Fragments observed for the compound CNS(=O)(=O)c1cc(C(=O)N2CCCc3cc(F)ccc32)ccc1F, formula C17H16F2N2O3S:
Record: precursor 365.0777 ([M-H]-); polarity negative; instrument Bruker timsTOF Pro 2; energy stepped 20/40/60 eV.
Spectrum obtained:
365.077:1.00 <C17H15F2N2O3S->
345.072:0.06 <C17H14FN2O3S->
318.061:0.72 <C16H13FNO3S->
297.104:0.08
281.109:0.14
265.077:0.07
255.098:0.15
254.099:0.46 <C16H13FNO->
252.083:0.13 <C16H11FNO->
150.073:0.06
148.056:0.06 <C9H7FN->
146.042:0.12 <C9H5FN->
126.035:0.04
93.997:0.04 <CH4NO2S->
